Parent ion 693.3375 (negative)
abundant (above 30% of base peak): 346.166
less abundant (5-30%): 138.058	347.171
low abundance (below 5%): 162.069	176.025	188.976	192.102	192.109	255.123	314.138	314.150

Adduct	[2M-H]-
Neutral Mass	347.1733
Formula	C19H25NO5
Precursor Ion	C38H49N2O10-
Groups	carboxylic acid, amide, methoxy, benzene ring, pyrrolidine
Smiles	COc1ccc(C2CCCN2C(=O)C2CCC(C(=O)O)C2)c(OC)c1
Instrument	Bruker timsTOF Pro 2
Collision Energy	60 eV
Ccs	271.2
